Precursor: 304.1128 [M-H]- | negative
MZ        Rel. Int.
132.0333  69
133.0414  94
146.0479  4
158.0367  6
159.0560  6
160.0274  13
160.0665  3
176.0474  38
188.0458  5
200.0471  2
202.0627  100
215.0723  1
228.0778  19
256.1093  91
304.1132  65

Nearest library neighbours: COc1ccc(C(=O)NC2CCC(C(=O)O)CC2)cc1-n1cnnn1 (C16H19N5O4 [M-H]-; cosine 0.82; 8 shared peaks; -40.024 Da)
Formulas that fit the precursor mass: C13H13F2N7 (+0.1 ppm), C15H19N3O2S (+0.9 ppm), C10H22F3N3S2 (-2.1 ppm), C12H18ClF2N5 (-5.9 ppm); 39 CHNOPSFCl formulas within 10 ppm
Which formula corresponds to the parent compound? C15H19N3O2S
Translate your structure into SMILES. c1cc(C(=O)NC2CCCC(SC)C2)cc2[nH]c(=O)[nH]c12
Instrument: Bruker timsTOF Pro 2
Collision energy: 40 eV
Collision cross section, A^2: 184.3
